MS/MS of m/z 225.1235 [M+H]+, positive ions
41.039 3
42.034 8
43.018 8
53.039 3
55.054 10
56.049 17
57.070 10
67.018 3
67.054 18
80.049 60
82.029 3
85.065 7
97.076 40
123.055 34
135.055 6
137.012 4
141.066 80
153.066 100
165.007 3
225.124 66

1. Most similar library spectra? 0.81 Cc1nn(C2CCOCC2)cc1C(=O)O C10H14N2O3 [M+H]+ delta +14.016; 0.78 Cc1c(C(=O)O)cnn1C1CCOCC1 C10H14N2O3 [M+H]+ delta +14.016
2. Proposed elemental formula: C11H16N2O3
3. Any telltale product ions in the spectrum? 57.070 = butyl cation
4. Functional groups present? carboxylic acid; pyrazole
5. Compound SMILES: Cc1nn(C2CCOCC2)c(C)c1C(=O)O
6. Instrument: Orbitrap ID-X, MSn scans merged into one pseudo-MS2
7. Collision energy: stepped or merged NCE 20/30/40/60
